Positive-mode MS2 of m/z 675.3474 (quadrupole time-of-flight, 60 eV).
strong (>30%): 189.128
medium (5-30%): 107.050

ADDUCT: [2M+H]+
FORMULA: C18H27NO3S
FRAGMENTS: 189.128 C13H17O+; 107.050 C7H7O+
SMILES: O=S1(=O)CCCC(NCc2cccc(OC3CCCCC3)c2)C1
